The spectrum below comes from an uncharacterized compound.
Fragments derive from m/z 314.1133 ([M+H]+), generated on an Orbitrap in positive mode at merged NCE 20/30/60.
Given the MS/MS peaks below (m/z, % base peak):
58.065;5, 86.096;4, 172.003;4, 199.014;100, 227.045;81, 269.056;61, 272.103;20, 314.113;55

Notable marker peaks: 58.065 = dimethyliminium. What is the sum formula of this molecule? C14H17F2N3OS. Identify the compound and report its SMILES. CC(=O)N(CCCN(C)C)c1nc2c(F)cc(F)cc2s1.
